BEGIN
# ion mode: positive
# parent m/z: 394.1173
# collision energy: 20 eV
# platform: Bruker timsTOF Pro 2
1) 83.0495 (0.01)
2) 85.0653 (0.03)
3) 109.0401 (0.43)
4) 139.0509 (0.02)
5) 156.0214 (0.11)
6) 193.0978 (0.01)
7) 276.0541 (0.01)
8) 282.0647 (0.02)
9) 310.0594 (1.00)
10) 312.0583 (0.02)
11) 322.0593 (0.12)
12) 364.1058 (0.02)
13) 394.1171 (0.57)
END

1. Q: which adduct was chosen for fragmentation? [M+H]+
2. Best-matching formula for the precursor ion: C18H21ClN3O5+
3. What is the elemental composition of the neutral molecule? C18H20ClN3O5
4. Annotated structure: n1(C2CCOCC2)nc(C)cc1C(=O)Nc1ccc(OCC(=O)O)c(Cl)c1
5. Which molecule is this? 2-{2-chloro-4-[3-methyl-1-(oxan-4-yl)-1H-pyrazole-5-amido]phenoxy}acetic acid
